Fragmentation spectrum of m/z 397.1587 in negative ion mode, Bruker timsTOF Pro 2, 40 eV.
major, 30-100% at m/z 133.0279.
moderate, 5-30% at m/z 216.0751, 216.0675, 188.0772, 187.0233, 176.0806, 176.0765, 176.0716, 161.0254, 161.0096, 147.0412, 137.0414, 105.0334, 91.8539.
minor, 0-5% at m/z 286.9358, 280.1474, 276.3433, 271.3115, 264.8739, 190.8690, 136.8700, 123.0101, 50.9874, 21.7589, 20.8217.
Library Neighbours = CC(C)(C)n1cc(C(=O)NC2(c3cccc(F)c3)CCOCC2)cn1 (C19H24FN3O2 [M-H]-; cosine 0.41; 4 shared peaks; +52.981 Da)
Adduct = [M-H]-
Candidate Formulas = C10H26F4N8S2 (+0.4 ppm), C15H20F6N6 (+1.5 ppm), C18H29ClF2O5 (-3.0 ppm), C22H23FN2O4 (+4.5 ppm), C12H27FN8O2S2 (-5.7 ppm); 118 CHNOPSFCl formulas within 10 ppm
Formula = C22H23FN2O4
Smiles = O=C(NC1CC1)c1cccc(OCC(=O)N2CCOC(c3ccc(F)cc3)C2)c1
